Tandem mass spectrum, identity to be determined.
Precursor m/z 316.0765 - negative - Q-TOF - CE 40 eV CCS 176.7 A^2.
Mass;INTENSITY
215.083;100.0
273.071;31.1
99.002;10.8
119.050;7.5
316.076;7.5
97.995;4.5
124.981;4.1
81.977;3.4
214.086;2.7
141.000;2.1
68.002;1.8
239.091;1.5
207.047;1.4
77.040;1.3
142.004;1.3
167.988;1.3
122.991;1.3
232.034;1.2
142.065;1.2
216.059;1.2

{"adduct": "[M-H]-", "formula": "C15H15N3O3S", "smiles": "NC(=O)c1csc(NC(=O)C2(c3ccccc3)CCCO2)n1", "name": "2-(2-phenyloxolane-2-amido)-1,3-thiazole-4-carboxamide"}
